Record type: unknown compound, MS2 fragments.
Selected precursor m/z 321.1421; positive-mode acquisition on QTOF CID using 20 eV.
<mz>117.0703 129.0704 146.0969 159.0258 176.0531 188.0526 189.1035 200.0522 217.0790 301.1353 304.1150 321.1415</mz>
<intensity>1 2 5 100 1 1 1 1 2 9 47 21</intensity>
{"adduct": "[M+H]+", "formula": "C17H18F2N2O2", "smiles": "Cc1cc(C(F)F)oc1C(=O)N1CC(N)C(c2ccccc2)C1"}
